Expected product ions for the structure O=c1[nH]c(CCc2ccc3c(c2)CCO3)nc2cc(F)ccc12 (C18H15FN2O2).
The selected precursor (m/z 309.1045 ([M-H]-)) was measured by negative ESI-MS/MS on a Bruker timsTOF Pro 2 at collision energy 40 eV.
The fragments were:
176.039:100% <C9H5FN2O->
177.047:73% <C9H6FN2O->
189.048:3% <C10H6FN2O->
307.086:3%
309.105:36% <C18H14FN2O2->
